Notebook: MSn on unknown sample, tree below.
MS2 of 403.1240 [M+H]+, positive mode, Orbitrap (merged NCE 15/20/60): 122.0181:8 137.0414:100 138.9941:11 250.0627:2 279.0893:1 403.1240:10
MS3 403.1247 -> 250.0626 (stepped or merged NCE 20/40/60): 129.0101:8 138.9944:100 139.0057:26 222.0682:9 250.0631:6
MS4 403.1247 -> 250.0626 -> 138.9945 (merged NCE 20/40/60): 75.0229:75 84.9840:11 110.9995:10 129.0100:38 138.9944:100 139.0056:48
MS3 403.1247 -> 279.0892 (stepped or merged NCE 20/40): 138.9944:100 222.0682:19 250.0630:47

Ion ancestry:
C21H24ClN2O2S+ -(C8H11NS)-> C13H13ClNO2+ -(C6H9NO)-> C7H4ClO+
C21H24ClN2O2S+ -(C7H8S)-> C14H16ClN2O2+
Q: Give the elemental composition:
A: C21H23ClN2O2S
Q: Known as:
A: 1-(2-CHLOROBENZOYL)-N-{[4-(METHYLSULFANYL)PHENYL]METHYL}PIPERIDINE-3-CARBOXAMIDE
Q: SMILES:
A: CSc1ccc(CNC(=O)C2CCCN(C(=O)c3ccccc3Cl)C2)cc1
